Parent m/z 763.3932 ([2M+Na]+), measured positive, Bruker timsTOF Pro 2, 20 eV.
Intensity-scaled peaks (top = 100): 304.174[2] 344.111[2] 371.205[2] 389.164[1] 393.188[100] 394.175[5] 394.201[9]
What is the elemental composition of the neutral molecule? C20H26N4O3.
